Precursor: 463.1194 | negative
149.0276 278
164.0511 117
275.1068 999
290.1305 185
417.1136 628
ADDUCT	[M+HCOO]-
FORMULA	C20H20ClFN4O3
NEUTRAL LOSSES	CH2O2 (formic acid from the adduct) to 417.1136
SMILES	COc1ccc(F)c2[nH]c(C(=O)NC3CCN(C(=O)c4cc(Cl)c[nH]4)CC3)cc12
INSTRUMENT	Orbitrap ID-X
COLLISION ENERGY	stepped or merged NCE 15/20/60
